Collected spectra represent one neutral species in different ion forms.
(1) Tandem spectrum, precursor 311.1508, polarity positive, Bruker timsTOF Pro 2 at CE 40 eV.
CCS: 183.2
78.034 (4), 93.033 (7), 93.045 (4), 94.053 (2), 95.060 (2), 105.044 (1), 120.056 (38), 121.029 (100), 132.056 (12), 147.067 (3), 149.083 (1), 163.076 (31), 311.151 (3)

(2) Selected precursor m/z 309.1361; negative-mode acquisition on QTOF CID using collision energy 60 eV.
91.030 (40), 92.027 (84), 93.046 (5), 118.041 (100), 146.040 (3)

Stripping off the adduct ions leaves 310.1435 from 311.1508 as [M+H]+; 310.1434 from 309.1361 as [M-H]-.
{"formula": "C17H18N4O2", "fragments": "from the [M+H]+ precursor, 163.076 C10H11O2+, 132.056 C7H6N3+, 121.029 C7H5O2+, 120.056 C6H6N3+, 93.033 C6H5O+", "smiles": "CCCOc1ccc(C(=O)NCc2nnc3ccccn23)cc1"}
